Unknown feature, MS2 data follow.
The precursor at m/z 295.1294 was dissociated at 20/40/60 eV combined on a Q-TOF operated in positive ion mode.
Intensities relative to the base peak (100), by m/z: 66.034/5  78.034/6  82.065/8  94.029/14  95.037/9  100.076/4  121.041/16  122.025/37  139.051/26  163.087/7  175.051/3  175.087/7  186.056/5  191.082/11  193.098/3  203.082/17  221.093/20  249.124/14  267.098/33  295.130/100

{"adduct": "[M+H]+", "neutral_mass": "294.1216", "precursor_ion": "C14H19N2O5+", "fragments": "267.098 C12H15N2O5+, 249.124 C13H17N2O3+, 221.093 C11H13N2O3+, 203.082 C11H11N2O2+, 139.051 C6H7N2O2+, 122.025 C6H4NO2+, 121.041 C6H5N2O+, 94.029 C5H4NO+", "neutral_losses": "C2H4 (ethylene) to 267.098; CH2O2 (formic acid (or H2O + CO)) to 249.124", "formula": "C14H18N2O5", "rdbe": "7", "groups": "carboxylic acid, amide, pyridine", "smiles": "c1cc(C(=O)NC2(C(=O)O)CCOCC2)cc(OCC)n1"}
